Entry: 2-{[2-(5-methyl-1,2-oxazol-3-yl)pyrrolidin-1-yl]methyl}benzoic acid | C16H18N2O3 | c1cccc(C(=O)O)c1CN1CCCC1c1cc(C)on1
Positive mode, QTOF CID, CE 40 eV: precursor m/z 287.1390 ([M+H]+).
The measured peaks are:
s over 30%: 135.0446 [C8H7O2+]
m 5 to 30%: 204.1025 [C12H14NO2+], 70.0659 [C4H8N+]
w up to 5%: 79.0551 [C6H7+], 146.0605 [C9H8NO+], 77.0394 [C6H5+], 136.0764 [C8H10NO+], 107.0494 [C7H7O+], 134.0607 [C8H8NO+], 133.0286 [C8H5O2+]
CCS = 160.8
